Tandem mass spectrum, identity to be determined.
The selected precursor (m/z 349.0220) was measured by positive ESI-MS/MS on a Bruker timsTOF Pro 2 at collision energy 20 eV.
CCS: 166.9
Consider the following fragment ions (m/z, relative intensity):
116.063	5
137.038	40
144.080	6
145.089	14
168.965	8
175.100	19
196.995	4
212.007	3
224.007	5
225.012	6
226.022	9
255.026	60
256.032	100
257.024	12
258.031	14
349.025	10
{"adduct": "[M+H]+", "neutral_mass": "348.0143", "precursor_ion": "C12H18BrN2O3S+", "fragments": "256.032 C11H15BrNO+, 255.026 C11H14BrNO+, 175.100 C11H13NO+, 145.089 C10H11N+, 137.038 C3H9N2O2S+", "formula": "C12H17BrN2O3S", "rdbe": "5", "groups": "sulfonamide, benzene ring, morpholine, aryl bromide", "smiles": "CNS(=O)(=O)N1CCOC(c2ccc(Br)cc2)C1C"}
